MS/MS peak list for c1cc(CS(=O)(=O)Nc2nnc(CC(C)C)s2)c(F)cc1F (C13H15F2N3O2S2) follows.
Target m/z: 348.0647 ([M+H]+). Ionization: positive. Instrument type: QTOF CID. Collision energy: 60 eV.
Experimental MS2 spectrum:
127.0357/100
101.0203/8
107.0295/7 <C7H4F+>
